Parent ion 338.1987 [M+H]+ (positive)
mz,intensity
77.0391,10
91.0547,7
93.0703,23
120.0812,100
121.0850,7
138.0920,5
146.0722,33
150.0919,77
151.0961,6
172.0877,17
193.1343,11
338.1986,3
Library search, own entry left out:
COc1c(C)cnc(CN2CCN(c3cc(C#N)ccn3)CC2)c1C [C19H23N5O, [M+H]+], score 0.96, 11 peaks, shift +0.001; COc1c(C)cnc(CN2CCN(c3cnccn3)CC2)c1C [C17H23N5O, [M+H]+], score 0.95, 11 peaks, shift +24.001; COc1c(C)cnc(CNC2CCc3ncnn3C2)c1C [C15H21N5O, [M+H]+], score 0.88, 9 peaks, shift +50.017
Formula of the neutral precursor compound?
C19H23N5O
Give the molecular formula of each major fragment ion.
150.0919 C9H12NO+; 146.0722 C8H8N3+; 120.0812 C8H10N+
Moieties:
methoxy; tertiary amine; nitrile; pyridine; piperazine
SMILES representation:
COc1c(C)cnc(CN2CCN(c3ccc(C#N)cn3)CC2)c1C
Instrument:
Bruker timsTOF Pro 2
Energy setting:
40 eV
CCS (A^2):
191.2
